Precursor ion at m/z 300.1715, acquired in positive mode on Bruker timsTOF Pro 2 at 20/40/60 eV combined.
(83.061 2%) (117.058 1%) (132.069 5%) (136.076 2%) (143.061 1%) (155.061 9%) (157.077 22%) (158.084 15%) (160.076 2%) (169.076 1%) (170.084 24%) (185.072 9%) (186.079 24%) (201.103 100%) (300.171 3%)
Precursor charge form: [M+H]+
Which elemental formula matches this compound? C17H21N3O2
Main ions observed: 201.103 C12H13N2O+, 186.079 C11H10N2O+, 185.072 C11H9N2O+, 170.084 C11H10N2+, 158.084 C10H10N2+, 157.077 C10H9N2+, 155.061 C10H7N2+
Candidate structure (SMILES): C=CCCC(=O)NC(c1ccc(OC)cc1)c1nccn1C
